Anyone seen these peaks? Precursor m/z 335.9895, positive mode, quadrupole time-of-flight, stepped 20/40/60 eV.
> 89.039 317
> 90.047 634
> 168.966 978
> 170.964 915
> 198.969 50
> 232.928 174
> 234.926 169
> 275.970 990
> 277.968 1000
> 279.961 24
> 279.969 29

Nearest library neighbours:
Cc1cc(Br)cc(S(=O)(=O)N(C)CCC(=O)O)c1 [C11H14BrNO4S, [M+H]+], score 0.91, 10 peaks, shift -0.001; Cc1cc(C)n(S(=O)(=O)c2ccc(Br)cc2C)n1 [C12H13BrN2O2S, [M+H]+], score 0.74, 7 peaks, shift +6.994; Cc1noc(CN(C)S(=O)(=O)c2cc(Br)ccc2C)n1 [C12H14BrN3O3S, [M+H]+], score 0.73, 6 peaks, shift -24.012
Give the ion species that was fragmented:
[M+H]+
Composition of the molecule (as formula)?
C11H14BrNO4S
What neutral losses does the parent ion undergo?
C2H4O2 (acetic acid) to 275.970
Predicted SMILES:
Cc1cccc(S(=O)(=O)N(C)CCC(=O)O)c1Br
